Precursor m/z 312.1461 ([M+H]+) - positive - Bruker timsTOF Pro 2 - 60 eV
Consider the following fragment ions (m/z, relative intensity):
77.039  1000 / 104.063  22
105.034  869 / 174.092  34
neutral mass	311.1382
formula	C16H17N5O2
precursor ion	C16H18N5O2+
fragments	174.092 C11H12NO+; 105.034 C7H5O+; 77.039 C6H5+
groups	amide; benzene ring; piperazine
smiles	NC(=O)c1cncc(N2CCN(C(=O)c3ccccc3)CC2)n1
name	6-(4-benzoylpiperazin-1-yl)pyrazine-2-carboxamide
